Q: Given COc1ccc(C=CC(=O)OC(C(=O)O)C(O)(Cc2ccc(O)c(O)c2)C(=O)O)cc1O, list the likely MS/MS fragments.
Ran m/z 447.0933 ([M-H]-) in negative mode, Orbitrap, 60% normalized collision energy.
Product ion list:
# Major, 30-100%
109.0293 [C6H5O2-] / 123.0450 [C7H7O2-] / 163.0400 [C9H7O3-] / 189.0191 [C10H5O4-] / 191.0347 [C10H7O4-]
# Moderate, 5-30%
72.9928 [C2HO3-] / 121.0293 [C7H5O2-] / 134.0372 [C8H6O2-] / 145.0294 [C9H5O2-] / 151.0400 [C8H7O3-] / 173.0242 [C10H5O3-] / 181.0505 [C9H9O4-]
